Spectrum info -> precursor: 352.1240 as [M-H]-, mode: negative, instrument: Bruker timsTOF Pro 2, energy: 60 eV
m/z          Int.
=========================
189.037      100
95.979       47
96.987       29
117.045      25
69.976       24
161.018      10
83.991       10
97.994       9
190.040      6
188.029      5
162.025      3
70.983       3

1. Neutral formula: C18H19N5OS
2. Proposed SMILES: CSc1cnn(-c2ccccc2)c1NC(=O)NC(C)c1ccccn1
3. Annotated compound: 3-[4-(methylsulfanyl)-1-phenyl-1H-pyrazol-5-yl]-1-[1-(pyridin-2-yl)ethyl]urea
